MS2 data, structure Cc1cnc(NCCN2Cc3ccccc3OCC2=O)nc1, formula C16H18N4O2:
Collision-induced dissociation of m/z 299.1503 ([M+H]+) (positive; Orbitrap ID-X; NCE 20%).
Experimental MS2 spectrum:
190.0860 (1000), 281.1396 (416), 299.1501 (397)
